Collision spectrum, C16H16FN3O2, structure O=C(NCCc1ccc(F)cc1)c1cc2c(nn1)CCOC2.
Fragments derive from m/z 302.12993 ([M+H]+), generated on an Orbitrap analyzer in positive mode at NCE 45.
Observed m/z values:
S (over 30%): 123.06015 [C8H8F+]. M (5 to 30%): 103.05393 [C8H7+]	107.06002 [C6H7N2+]	302.13031 [C16H17FN3O2+]. W (up to 5%): 77.03826 [C6H5+].
